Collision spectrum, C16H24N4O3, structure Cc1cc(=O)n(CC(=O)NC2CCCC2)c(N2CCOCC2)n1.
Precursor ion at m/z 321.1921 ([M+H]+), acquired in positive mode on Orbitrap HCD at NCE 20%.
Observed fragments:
strong (>30%): 321.192 [C16H25N4O3+]
medium (5-30%): 236.103 [C11H14N3O3+] 196.108 [C9H14N3O2+]
